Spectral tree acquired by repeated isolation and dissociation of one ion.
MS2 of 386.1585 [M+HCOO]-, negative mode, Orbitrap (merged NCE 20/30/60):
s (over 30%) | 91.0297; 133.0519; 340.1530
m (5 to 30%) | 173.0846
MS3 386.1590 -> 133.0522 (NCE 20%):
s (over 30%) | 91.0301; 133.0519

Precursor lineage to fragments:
C17H20N7O4- -(C11H15N3O4)-> C6H5N4-
1. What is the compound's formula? C16H19N7O2
2. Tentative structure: Cn1c(N2CCC(Nc3ncnn4cccc34)C2)cc(=O)n(C)c1=O
